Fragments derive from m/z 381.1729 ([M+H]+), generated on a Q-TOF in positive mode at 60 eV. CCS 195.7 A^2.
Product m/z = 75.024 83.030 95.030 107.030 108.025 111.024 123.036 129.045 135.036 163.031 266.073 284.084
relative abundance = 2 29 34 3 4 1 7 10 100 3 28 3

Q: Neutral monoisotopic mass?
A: 380.1649
Q: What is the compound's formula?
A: C21H21FN4O2
Q: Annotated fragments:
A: 266.073 C15H9FN3O+, 95.030 C6H4F+
Q: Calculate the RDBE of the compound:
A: 13
Q: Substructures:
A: amide, alcohol, benzene ring, aryl fluoride
Q: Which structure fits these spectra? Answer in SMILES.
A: CC(C)(O)C1CN(C(=O)c2nc(-c3ccccc3)n(-c3ccc(F)cc3)n2)C1
